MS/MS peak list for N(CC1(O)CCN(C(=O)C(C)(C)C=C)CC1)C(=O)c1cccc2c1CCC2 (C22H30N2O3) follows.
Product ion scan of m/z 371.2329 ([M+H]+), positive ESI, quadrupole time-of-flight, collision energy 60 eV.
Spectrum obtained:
medium, 5–30 %: 96.081 91.054 69.070
tall, > 30 %: 145.065 117.070 115.055
CCS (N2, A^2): 197.9
